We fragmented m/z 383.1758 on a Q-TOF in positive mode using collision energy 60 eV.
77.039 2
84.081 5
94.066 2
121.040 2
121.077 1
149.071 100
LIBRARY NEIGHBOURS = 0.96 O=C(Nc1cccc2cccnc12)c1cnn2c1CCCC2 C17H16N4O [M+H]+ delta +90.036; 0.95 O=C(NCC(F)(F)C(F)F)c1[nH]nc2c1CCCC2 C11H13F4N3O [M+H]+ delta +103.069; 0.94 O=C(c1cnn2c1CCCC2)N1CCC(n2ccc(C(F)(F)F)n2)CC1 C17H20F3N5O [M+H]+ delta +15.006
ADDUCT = [M+H]+
FORMULA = C17H26N4O4S
PRECURSOR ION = C17H27N4O4S+
FRAGMENTS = 149.071 C8H9N2O+; 84.081 C5H10N+
DIAGNOSTIC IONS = 84.081 = tetrahydropyridinium (piperidine type)
SMILES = O=C(c1[nH]nc2c1CCCC2)N1CCCC(S(=O)(=O)N2CCOCC2)C1
